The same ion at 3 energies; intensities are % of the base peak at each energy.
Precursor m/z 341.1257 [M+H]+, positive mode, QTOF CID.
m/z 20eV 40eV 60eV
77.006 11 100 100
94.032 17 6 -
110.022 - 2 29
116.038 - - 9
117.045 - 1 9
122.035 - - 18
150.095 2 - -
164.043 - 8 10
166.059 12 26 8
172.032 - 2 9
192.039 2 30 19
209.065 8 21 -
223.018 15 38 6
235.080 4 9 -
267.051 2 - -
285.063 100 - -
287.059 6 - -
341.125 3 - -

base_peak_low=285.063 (C8H12F3N4O2S+); base_peak_high=77.006 (C2H5OS+)
Question: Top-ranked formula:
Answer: C12H19F3N4O2S
Question: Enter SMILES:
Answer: CC(C)(C)S(=O)CCNC(=O)Nc1cnn(CC(F)(F)F)c1
